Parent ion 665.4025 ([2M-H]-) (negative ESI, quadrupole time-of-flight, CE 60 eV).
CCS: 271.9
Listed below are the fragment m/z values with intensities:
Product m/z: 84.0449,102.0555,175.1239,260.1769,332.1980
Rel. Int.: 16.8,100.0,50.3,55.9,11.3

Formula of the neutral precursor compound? C18H27N3O3
Which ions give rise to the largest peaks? 332.1980 C18H26N3O3-; 260.1769 C15H22N3O-; 175.1239 C11H15N2-; 102.0555 C4H8NO2-; 84.0449 C4H6NO-
Assigned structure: Cc1cccc(N2CCN(CCC(=O)N(C)CCC(=O)O)CC2)c1
